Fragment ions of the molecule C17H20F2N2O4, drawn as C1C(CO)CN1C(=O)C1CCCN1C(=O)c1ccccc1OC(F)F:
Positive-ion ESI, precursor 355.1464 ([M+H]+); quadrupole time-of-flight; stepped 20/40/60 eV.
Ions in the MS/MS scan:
(95.030,18); (121.030,7); (123.025,23); (171.026,100); (240.083,66); (268.079,23)
Collision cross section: 176.9
